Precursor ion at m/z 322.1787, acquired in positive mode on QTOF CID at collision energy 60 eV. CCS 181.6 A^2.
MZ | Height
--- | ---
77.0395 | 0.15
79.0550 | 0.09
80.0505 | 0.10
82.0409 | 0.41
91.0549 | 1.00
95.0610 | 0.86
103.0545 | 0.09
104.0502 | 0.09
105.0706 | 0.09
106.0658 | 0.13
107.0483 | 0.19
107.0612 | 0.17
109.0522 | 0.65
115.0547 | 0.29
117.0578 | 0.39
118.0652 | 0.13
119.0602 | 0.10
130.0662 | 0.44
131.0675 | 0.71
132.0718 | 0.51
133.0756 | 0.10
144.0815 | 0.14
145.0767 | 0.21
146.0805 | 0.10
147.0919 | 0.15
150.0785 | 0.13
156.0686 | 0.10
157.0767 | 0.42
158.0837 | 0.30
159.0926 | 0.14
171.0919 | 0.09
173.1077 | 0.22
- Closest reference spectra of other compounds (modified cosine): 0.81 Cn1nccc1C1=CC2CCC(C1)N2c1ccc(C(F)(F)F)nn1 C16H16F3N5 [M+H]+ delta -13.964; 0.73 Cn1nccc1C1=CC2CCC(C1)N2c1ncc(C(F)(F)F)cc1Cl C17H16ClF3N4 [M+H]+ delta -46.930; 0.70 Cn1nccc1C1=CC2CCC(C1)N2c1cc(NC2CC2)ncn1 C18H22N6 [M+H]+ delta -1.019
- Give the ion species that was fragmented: [M+H]+
- What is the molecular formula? C17H19N7
- Which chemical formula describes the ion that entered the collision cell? C17H20N7+
- Exercise: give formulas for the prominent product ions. 158.0837 C10H10N2+; 157.0767 C10H9N2+; 130.0662 C9H8N+; 117.0578 C8H7N+; 91.0549 C7H7+
- Enter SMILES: Cc1nc(N2C3C=C(c4ccnn4C)CC2CC3)cc2nncn12
